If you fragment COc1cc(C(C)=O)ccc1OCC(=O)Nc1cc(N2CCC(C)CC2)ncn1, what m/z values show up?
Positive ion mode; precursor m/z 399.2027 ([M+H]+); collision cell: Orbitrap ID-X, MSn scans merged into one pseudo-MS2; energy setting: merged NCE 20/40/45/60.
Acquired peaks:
above 30% of base peak | 219.124 [C11H15N4O+] / 233.140 [C12H17N4O+] / 399.202 [C21H27N4O4+]
5-30% | 56.049 [C3H6N+] / 95.060 / 98.096 [C6H12N+] / 122.071 [C6H8N3+] / 149.082 [C7H9N4+] / 176.118 [C10H14N3+] / 177.113 [C9H13N4+] / 191.093 [C9H11N4O+] / 191.129 [C10H15N4+] / 191.142 / 192.137 [C10H16N4+] / 193.145 [C10H17N4+] / 205.145 [C11H17N4+] / 234.148
below 5% | 67.029 / 163.098 [C8H11N4+] / 178.085 [C8H10N4O+]
